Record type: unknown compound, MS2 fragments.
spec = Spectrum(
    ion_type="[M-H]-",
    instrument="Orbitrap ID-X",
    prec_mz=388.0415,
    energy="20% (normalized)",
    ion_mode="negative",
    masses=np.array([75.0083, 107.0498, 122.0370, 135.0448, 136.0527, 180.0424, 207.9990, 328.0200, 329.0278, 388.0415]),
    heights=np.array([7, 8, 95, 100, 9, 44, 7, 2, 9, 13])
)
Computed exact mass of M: 389.0489
Interpret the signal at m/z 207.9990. C10H7ClNS-
What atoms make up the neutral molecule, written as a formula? C19H16ClNO4S
Unsaturation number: 12
SMILES: Cc1cc(OCc2nc(-c3ccccc3Cl)cs2)ccc1OCC(=O)O
